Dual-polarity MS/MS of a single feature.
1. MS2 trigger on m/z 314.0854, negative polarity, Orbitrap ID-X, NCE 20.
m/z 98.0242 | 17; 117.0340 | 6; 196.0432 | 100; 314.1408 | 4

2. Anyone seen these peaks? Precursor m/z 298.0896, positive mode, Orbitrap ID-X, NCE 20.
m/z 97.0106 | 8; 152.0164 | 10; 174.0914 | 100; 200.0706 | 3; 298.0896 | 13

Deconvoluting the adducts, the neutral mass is 315.0927 from 314.0854 as [M-H]-; 315.0929 from 298.0896 as [M+H-H2O]+.
Q: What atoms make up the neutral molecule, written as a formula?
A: C17H17NO3S
Q: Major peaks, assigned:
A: from the [M+H-H2O]+ precursor, 174.0914 C11H12NO+, 152.0164 C7H6NOS+, 97.0106 C5H5S+
Q: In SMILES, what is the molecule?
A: CC(O)(CNC(=O)Cc1ccsc1)c1cc2ccccc2o1
